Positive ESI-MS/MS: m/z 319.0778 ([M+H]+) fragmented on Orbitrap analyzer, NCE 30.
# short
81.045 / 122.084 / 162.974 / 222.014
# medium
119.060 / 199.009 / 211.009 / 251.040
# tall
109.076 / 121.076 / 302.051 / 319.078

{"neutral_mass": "318.0706", "precursor_ion": "C15H16ClN4S+", "fragments": "302.051 C15H13ClN3S+, 211.009 C9H8ClN2S+, 199.009 C8H8ClN2S+, 121.076 C7H9N2+, 109.076 C6H9N2+", "neutral_losses": "H3N (ammonia) to 302.051", "formula": "C15H15ClN4S", "rdbe": "10", "groups": "aniline nitrogen; benzene ring; imidazole; thiazole; aryl chloride", "smiles": "Cc1ccc(Cl)c2sc(N3CC(Cn4ccnc4)C3)nc12", "name": "7-chloro-2-{3-[(1H-imidazol-1-yl)methyl]azetidin-1-yl}-4-methyl-1,3-benzothiazole"}
